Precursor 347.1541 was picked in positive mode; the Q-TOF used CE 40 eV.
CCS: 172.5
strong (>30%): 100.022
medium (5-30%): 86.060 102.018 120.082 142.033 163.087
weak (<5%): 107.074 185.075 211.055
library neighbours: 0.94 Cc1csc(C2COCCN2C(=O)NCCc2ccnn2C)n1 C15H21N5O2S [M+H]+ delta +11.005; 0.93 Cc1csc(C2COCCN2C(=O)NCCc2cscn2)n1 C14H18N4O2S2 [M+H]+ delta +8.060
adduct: [M+H]+
candidate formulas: C12H25F2N2O5P (-0.3 ppm), C17H22N4O2S (+1.4 ppm), C14H20F2N4O4 (+4.5 ppm); 69 CHNOPSFCl formulas within 10 ppm
formula: C17H22N4O2S
smiles: n1c(C)csc1C1COCCN1C(=O)NCCc1ccc(C)nc1
